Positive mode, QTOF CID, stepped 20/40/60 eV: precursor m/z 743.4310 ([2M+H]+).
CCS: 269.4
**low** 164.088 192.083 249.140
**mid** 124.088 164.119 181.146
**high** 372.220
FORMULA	C20H26FN5O
PRECURSOR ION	C40H53F2N10O2+
NAME	1-(2-fluorophenyl)-N-(2-{5H,6H,7H,8H-[1,2,4]triazolo[4,3-a]pyridin-3-yl}propan-2-yl)pyrrolidine-3-carboxamide
SMILES	CC(C)(NC(=O)C1CCN(c2ccccc2F)C1)c1nnc2n1CCCC2
